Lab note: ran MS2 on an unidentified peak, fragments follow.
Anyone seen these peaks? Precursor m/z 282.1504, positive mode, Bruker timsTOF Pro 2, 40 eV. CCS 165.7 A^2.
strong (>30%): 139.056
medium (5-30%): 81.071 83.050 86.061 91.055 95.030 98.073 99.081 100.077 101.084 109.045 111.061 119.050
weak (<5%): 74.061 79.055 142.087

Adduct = [M+H]+
Formula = C15H20FNO3
Smiles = CC(Oc1cccc(F)c1)C(=O)NC(C)C1CCOC1
